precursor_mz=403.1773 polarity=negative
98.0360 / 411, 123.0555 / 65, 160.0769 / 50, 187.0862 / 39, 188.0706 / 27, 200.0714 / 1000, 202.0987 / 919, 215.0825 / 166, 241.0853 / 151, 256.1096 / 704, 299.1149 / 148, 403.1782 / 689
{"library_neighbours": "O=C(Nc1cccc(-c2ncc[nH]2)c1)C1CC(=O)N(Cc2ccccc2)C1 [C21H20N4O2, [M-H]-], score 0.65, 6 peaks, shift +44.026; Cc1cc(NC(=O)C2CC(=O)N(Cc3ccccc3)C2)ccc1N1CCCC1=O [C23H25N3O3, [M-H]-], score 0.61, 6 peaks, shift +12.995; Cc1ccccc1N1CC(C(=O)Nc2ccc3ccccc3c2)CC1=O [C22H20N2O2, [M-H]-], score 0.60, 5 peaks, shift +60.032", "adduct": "[M-H]-", "candidate_formulas": "C23H24N4O3 (-0.7 ppm), C17H29ClN4O5 (+4.8 ppm), C17H28F4O6 (+5.9 ppm), C15H25FN6O6 (+6.5 ppm); 120 CHNOPSFCl formulas within 10 ppm", "formula": "C23H24N4O3", "rdbe": "14", "smiles": "C1C(c2nc(CC(=O)NCCc3ccccc3)no2)CC(=O)N1Cc1ccccc1", "instrument": "Bruker timsTOF Pro 2", "collision_energy": "20 eV", "ccs": "199.6"}
